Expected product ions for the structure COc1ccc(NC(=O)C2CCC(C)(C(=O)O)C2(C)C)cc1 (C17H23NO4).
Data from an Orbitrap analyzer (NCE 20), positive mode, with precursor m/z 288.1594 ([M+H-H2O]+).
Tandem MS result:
m/z 69.070 (I=12) = C5H9+; 111.116 (I=60) = C8H15+; 150.055 (I=9) = C8H8NO2+; 260.164 (I=100) = C16H22NO2+; 288.159 (I=68) = C17H22NO3+.
